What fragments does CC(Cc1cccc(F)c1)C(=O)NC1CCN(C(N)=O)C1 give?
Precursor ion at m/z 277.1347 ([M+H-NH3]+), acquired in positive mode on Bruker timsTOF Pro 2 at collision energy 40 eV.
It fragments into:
mz:
83.0290; 98.0599; 99.0562; 109.0452; 137.0758; 167.0823; 168.0903
rel. int.:
2; 3; 3; 100; 3; 10; 2
Ion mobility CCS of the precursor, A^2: 157.1
